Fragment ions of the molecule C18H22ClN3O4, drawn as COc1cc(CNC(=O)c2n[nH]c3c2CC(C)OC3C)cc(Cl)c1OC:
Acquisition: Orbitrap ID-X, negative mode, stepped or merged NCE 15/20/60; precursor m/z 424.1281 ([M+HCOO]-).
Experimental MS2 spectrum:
# above 30% of base peak
378.121 [C18H21ClN3O4-]
# 5-30%
107.061 184.016 168.992 170.000
# below 5%
182.000 54.034 334.095 [C16H17ClN3O3-]
